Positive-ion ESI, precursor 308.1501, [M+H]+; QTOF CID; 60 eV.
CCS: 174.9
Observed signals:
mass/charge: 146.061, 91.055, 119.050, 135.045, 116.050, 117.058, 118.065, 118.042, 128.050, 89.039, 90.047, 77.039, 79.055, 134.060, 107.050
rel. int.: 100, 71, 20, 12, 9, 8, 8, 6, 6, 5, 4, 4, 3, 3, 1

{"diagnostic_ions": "91.055 = benzyl/tropylium, 77.039 = phenyl", "formula": "C16H21NO5", "smiles": "O=C(O)CCNC(=O)c1ccccc1COC1CCOCC1"}
